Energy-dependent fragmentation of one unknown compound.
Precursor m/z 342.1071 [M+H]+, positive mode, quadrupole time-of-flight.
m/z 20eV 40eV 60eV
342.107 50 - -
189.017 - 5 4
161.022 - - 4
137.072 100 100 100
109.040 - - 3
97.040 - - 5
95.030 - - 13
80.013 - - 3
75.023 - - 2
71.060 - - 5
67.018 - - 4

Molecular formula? C15H14F3N3O3
In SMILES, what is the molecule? O=C(NCc1cc2n(n1)CCCO2)c1cccc(OC(F)(F)F)c1
